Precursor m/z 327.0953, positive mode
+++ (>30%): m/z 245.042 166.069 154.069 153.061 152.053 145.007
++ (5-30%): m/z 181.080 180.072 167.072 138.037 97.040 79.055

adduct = [M+H]+
candidate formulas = C8H13F3N8OS (-1.5 ppm), C13H18N4O2S2 (+2.8 ppm), C8H19ClN8S2 (+5.4 ppm); 82 CHNOPSFCl formulas within 10 ppm
formula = C13H18N4O2S2
fragments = 166.069 C9H12NS+, 153.061 C8H11NS+, 145.007 C4H5N2O2S+
smiles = S(=O)(=O)(NCCc1nc2c(s1)CCCC2)c1cnn(C)c1
name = 1-methyl-N-[2-(4,5,6,7-tetrahydro-1,3-benzothiazol-2-yl)ethyl]-1H-pyrazole-4-sulfonamide
instrument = Bruker timsTOF Pro 2
collision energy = 40 eV
ccs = 174.2
